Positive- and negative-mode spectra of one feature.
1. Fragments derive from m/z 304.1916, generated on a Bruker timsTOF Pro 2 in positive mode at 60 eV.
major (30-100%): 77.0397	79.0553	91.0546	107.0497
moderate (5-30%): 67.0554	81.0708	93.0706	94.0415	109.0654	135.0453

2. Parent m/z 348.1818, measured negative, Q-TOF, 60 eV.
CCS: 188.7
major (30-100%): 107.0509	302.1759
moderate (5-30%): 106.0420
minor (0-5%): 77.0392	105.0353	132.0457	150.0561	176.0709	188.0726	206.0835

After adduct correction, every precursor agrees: 303.1843 from 304.1916 as [M+H]+, 303.1836 from 348.1818 as [M+HCOO]-.
1. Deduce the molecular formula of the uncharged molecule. C18H25NO3
2. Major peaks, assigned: from the [M+HCOO]- precursor, 302.1759 C18H24NO3-, 107.0509 C7H7O-, 106.0420 C7H6O-, 105.0353 C7H5O-, 77.0392 C6H5-
3. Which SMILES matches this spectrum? Cc1ccc(O)cc1C(=O)NC1CCOC2(CCCCC2)C1
